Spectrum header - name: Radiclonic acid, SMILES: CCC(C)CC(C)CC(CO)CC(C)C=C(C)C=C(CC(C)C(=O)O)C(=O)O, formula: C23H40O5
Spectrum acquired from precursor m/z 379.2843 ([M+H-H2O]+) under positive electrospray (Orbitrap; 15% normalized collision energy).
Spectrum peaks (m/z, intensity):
m/z 97.1009 y 8 ion C7H13+; m/z 109.1008 y 12 ion C8H13+; m/z 111.1164 y 10 ion C8H15+; m/z 125.1324 y 6 ion C9H17+; m/z 179.1796 y 9 ion C13H23+; m/z 189.0909 y 10 ion C12H13O2+; m/z 191.1063 y 7 ion C12H15O2+; m/z 205.1223 y 17 ion C13H17O2+; m/z 207.1007 y 8 ion C12H15O3+; m/z 231.1383 y 14 ion C15H19O2+; m/z 315.2690 y 18 ion C22H35O+; m/z 333.2799 y 8 ion C22H37O2+; m/z 343.2634 y 69 ion C23H35O2+; m/z 361.2740 y 100 ion C23H37O3+; m/z 379.2851 y 8 ion C23H39O4+
